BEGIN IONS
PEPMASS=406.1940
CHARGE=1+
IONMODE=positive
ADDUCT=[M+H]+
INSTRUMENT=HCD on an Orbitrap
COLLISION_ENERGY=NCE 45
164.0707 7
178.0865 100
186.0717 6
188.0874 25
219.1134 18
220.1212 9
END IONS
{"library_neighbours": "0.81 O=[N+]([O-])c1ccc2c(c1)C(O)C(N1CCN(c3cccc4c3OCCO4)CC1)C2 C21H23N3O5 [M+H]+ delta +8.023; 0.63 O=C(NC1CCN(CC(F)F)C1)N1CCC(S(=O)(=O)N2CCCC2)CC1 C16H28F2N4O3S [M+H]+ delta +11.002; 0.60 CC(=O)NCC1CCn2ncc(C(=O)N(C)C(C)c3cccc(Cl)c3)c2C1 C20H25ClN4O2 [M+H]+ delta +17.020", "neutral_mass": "405.1853", "formula": "C24H24FN3O2", "fragments": "220.1212 C12H16N2O2+; 219.1134 C12H15N2O2+; 188.0874 C12H11FN+; 178.0865 C10H12NO2+; 164.0707 C9H10NO2+", "smiles": "Fc1ccc(-c2cncc(CN3CCN(c4cccc5c4OCCO5)CC3)c2)cc1", "name": "Adoprazine"}
